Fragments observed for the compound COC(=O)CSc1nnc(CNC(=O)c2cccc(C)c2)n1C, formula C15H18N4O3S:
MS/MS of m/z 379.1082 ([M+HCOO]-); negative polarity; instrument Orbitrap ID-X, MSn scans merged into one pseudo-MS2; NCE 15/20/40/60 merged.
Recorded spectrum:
**major** 114.0131 [C3H4N3S-] 141.0238 [C4H5N4S-] 229.1091 [C12H13N4O-] 260.0733 301.0760 [C14H13N4O2S-] 333.1021 [C15H17N4O3S-]
**moderate** 44.9976 [CHO2-] 55.0299 57.9755 134.0610 [C8H8NO-] 173.0718 198.0339 [C7H8N3O2S-] 273.0812 [C13H13N4OS-]
**minor** 41.9983 [CNO-] 72.9752 [C2HOS-] 83.9912 105.0014 [C3H5O2S-] 166.0078 [C6H4N3OS-] 247.0655 [C11H11N4OS-] 259.0655 [C12H11N4OS-]
